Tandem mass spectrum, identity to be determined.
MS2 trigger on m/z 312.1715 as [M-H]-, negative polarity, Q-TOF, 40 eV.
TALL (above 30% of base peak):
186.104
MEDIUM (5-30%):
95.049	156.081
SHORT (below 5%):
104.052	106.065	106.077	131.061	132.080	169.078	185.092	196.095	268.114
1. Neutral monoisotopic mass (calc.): 313.1790
2. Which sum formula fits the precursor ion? C18H22N3O2-
3. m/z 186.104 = C11H12N3-
4. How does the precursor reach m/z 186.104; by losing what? C7H10O2
5. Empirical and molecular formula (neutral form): C18H23N3O2
6. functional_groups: amide; alcohol; benzene ring; pyrazole
7. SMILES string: Cc1ccc(-n2nc(NC(=O)C(C)(O)C3CCC3)cc2C)cc1
